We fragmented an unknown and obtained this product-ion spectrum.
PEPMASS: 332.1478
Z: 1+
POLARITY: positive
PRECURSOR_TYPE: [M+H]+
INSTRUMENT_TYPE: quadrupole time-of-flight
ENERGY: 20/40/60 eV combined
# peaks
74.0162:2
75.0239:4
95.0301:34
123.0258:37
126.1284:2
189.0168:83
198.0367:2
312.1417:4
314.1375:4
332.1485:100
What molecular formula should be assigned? C16H20F3NO3. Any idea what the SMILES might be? CCCC1(CO)CCN(C(=O)c2ccccc2OC(F)(F)F)C1.
